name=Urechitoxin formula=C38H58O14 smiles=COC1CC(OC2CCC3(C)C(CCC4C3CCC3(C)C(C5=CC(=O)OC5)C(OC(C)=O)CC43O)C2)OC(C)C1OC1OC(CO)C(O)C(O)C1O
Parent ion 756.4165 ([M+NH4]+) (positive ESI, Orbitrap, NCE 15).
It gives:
95.0487/0.05 C6H7O+
113.0592/0.77 C6H9O2+
145.0855/0.53 C7H13O3+
189.0757/0.08 C8H13O5+
275.1123/0.03 C12H19O7+
355.2271/0.08 C23H31O3+
373.2375/0.32 C23H33O4+
433.2585/1.00 C25H37O6+
